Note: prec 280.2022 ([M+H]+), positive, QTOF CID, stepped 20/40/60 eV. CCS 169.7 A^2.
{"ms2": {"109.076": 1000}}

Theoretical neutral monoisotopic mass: 279.1947. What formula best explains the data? C15H25N3O2. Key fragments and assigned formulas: 109.076 C6H9N2+. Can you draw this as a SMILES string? COC(=O)C1(CNCc2cnn(C)c2C)CCCCC1.
